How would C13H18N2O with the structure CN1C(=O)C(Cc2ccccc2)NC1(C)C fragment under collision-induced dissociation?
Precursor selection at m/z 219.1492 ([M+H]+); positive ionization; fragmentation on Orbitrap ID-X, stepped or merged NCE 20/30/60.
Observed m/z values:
major: m/z 72.0804 120.0805
moderate: m/z 103.0539 219.1495
minor: m/z 93.0696
